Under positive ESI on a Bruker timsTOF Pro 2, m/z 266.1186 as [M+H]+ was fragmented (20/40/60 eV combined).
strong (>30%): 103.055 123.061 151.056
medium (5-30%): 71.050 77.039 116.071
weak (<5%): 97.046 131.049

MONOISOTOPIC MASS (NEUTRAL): 265.1114
Ion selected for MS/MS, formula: C14H17FNO3+
Peak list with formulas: 151.056 C9H8FO+; 123.061 C8H8F+; 116.071 C5H10NO2+; 103.055 C8H7+; 77.039 C6H5+
Fragment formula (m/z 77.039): C6H5+
The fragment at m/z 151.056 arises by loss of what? C5H9NO2
Key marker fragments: 77.039 = phenyl
Molecular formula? C14H16FNO3
double_bond_equivalents: 7
Which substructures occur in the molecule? amide, benzene ring, aryl fluoride
Annotation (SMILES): O=C(NC1CCOc2c(F)cccc21)C1CCCO1
